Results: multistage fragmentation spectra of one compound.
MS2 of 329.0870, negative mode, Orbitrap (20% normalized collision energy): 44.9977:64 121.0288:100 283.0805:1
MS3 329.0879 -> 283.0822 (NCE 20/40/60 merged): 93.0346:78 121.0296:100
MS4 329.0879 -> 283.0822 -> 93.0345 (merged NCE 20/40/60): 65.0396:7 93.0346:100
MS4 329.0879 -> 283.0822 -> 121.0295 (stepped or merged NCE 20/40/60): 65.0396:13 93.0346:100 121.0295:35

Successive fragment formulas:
C14H17O9- -(CH2O2)-> C13H15O7- -(C7H10O6)-> C6H5O-
C14H17O9- -(CH2O2)-> C13H15O7- -(C6H10O5)-> C7H5O2-
{"adduct": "[M+HCOO]-", "formula": "C13H16O7", "class": "Organic oxygen compounds / Organooxygen compounds", "np_class": "Shikimates and Phenylpropanoids; Phenolic acids (C6-C1)", "smiles": "O=Cc1ccccc1OC1OC(CO)C(O)C(O)C1O", "name": "Helicin", "reported_from": "Crepis foetida"}
